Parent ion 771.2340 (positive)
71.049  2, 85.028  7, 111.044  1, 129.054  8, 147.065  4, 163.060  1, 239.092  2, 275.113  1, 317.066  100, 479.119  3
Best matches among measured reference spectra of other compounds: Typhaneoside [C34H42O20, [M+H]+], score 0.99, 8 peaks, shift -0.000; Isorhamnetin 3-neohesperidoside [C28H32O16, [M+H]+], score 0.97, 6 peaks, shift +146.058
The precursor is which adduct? [M+H]+
Give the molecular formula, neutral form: C34H42O20
Major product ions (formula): 317.066 C16H13O7+; 129.054 C6H9O3+; 85.028 C4H5O2+
Class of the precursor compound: Flavonoid glycosides
Structure, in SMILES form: COc1c(O)cc2oc(-c3ccc(O)cc3)c(OC3OC(COC4OC(C)C(O)C(O)C4O)C(O)C(O)C3OC3OC(C)C(O)C(O)C3O)c(=O)c2c1O
MS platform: Orbitrap ID-X
Collision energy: 20% (normalized)
